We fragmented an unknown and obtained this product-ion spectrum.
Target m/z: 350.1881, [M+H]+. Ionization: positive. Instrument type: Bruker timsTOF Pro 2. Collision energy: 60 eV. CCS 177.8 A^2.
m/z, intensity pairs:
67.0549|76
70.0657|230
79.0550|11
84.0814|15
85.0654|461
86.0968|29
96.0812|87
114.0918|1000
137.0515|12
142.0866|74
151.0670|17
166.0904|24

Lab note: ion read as [M+H]+, so M = 350.1881 - 1.0073 = 349.1808 Da.
Within 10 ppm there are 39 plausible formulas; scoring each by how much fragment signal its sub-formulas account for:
C19H28NO3P +0.4 ppm, 100%
C18H24FN3O3 +1.9 ppm, 100%
C18H27N3O2S -4.5 ppm, 100%
The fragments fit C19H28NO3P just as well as C18H24FN3O3, but the true formula is C18H24FN3O3 (+1.9 ppm, RDBE 8).
The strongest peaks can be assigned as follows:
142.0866 C7H12NO2+, loss of C11H13FN2O
114.0918 C6H12NO+, loss of C12H13FN2O2
96.0812 C6H10N+, loss of C12H15FN2O3
85.0654 C5H9O+, loss of C13H16FN3O2
70.0657 C4H8N+, loss of C14H17FN2O3
67.0549 C5H7+, loss of C13H18FN3O3
Candidate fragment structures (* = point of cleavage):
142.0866 *CN1CCCCC(O)C1=O
85.0654 *CCCCC(*)O
70.0657 *CCCN(*)C
Confirmed: N1(C(=O)CN2CCCCC(O)C2=O)CCCN(C)c2ccc(F)cc21 (C18H24FN3O3).
